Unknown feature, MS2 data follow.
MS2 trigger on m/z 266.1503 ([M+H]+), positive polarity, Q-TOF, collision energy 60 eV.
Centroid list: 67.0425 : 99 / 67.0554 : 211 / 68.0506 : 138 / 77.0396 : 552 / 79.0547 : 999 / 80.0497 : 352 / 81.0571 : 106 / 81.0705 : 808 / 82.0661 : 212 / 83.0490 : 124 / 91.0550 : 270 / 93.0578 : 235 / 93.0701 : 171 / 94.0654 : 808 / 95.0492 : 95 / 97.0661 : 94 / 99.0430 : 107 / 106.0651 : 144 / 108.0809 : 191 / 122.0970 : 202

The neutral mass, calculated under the [M+H]+ assumption, is 266.1503 - 1.0073 = 265.1430 Da.
Of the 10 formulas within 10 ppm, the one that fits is C13H19N3O3 (+1.4 ppm, RDBE 6).
My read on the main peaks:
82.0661 C5H8N+, loss of C8H12N2O3
81.0705 C6H9+, loss of C7H11N3O3
80.0497 C5H6N+, loss of C8H14N2O3
79.0547 C6H7+, loss of C7H13N3O3
67.0554 C5H7+, loss of C8H13N3O3
Pretty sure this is N-cyclopropyl-2-[5-(oxepan-4-yl)-1,2,4-oxadiazol-3-yl]acetamide, C13H19N3O3, SMILES O=C(Cc1noc(C2CCCOCC2)n1)NC1CC1.
